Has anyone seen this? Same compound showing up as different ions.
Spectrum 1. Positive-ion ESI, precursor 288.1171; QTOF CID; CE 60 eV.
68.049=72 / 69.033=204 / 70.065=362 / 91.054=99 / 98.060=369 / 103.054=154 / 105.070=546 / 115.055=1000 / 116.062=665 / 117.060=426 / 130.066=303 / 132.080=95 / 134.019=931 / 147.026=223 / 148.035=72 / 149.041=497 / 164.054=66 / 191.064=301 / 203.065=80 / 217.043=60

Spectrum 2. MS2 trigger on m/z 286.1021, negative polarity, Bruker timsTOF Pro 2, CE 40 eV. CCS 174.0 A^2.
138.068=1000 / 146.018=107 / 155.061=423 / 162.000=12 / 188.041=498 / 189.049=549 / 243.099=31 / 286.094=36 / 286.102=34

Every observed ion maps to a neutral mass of 287.1098 from 288.1171 as [M+H]+; 287.1094 from 286.1021 as [M-H]-.
- Molecular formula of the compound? C15H17N3OS
- What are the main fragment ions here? from the [M-H]- precursor, 189.049 C10H9N2S-, 188.041 C10H8N2S-
- Candidate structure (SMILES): Cc1ccccc1-c1cnc(NC(=O)C2CCNC2)s1
